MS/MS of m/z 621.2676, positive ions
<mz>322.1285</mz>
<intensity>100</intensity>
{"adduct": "[2M+Na]+", "formula": "C15H17N5O2", "instrument": "Bruker timsTOF Pro 2", "collision_energy": "20 eV", "ccs": "239.1"}
